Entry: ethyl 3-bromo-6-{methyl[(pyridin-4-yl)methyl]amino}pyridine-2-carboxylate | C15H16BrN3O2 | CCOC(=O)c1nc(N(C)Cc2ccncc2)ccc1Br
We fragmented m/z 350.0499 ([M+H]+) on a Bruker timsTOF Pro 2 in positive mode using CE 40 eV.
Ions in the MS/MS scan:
strong (>30%): 183.9632 [C6H5BrN2+] 196.0874 [C12H10N3+] 197.0947
medium (5-30%): 92.0499 [C6H6N+] 93.0571 [C6H7N+] 105.0450 [C6H5N2+] 155.0611 156.9524 [C5H4BrN+] 169.0763 182.0718 234.9870 260.9895 276.0126 [C12H11BrN3+]
CCS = 170.5
